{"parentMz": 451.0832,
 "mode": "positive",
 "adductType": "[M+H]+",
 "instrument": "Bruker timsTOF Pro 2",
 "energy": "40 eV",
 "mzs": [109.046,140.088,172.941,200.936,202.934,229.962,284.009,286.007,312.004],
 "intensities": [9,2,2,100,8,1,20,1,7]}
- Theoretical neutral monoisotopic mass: 450.0754
- Precursor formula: C21H22BrF2N2O2+
- Top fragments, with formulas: 312.004 C13H12BrFNO2+; 284.009 C12H12BrFNO+
- Interpret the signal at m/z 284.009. C12H12BrFNO+
- Precursor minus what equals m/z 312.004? C8H10FN
- Molecular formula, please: C21H21BrF2N2O2
- Ring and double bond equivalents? 11
- Which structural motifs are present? amide; benzene ring; piperidine; aryl fluoride; aryl bromide
- Resolved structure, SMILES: CN(Cc1cccc(F)c1)C(=O)C1CCCN(C(=O)c2ccc(Br)c(F)c2)C1
